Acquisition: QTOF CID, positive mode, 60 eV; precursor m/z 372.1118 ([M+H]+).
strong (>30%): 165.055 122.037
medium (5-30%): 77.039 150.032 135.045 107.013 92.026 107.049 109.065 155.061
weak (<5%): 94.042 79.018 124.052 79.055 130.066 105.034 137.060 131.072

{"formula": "C19H18ClN3O3", "smiles": "COc1ccc(C(=O)Nc2nn(-c3ccccc3Cl)cc2C)c(OC)c1"}
